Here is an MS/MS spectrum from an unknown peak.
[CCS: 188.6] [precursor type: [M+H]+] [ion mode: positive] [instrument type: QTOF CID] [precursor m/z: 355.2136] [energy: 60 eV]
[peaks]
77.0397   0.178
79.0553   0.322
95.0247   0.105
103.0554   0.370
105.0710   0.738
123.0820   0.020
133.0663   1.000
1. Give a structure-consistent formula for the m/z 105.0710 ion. C8H9+
2. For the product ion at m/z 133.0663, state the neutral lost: C11H18N4O
3. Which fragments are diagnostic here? 77.0397 = phenyl
4. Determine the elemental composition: C20H26N4O2
5. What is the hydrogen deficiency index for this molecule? 10
6. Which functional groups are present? amide; benzene ring; piperazine; pyrazole
7. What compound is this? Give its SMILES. CCc1ccc(C(=O)N2CCN(C(=O)c3ccnn3C(C)C)CC2)cc1
